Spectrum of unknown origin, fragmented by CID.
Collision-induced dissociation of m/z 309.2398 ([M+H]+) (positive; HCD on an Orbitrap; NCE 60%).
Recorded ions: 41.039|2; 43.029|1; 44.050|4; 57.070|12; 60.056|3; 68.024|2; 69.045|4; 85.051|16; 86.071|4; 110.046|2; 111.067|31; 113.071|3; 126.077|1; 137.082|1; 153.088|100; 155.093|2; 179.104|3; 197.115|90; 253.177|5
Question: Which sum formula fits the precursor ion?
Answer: C15H29N6O+
Question: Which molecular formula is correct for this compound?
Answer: C15H28N6O
Question: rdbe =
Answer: 5
Question: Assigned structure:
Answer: CCC(C)Nc1nc(NC(C)(C)C)nc(N2CCOCC2)n1
Question: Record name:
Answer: N~2~-(sec-butyl)-N~4~-(tert-butyl)-6-(4-morpholinyl)-1,3,5-triazine-2,4-diamine
